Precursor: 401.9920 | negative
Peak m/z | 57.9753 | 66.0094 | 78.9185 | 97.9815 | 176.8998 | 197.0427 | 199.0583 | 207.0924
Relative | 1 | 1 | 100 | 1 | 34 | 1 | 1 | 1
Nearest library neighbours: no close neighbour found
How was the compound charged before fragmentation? [M-H]-
Enter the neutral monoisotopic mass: 402.9990
Provide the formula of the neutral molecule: C17H14BrN3O2S
Assigned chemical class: Azoles / Triazoles
Putative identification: Lesinurad
Structure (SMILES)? O=C(O)CSc1nnc(Br)n1-c1ccc(C2CC2)c2ccccc12
Instrument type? Orbitrap ID-X
Energy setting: 60% (normalized)
